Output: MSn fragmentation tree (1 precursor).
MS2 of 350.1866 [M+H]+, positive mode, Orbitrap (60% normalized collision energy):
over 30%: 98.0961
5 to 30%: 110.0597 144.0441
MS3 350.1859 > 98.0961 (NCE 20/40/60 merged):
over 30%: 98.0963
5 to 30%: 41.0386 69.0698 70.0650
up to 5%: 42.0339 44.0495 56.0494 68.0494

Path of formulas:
C21H24N3O2+ -(C15H12N2O2)-> C6H12N+
{"formula": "C21H23N3O2", "smiles": "c1ccc2[nH]c(C(=O)N3CCC(COc4ccnc(C)c4)CC3)cc2c1"}
